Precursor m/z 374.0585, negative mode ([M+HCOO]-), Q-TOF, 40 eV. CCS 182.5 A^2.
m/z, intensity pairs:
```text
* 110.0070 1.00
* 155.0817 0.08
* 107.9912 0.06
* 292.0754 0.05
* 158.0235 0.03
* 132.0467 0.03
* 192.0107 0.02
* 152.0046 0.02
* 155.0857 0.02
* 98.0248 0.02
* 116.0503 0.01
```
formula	C13H16ClN3O3S
groups	imide, urea, thiophene, aryl chloride
smiles	O=C(NCCCN1C(=O)CCC1=O)NCc1ccc(Cl)s1
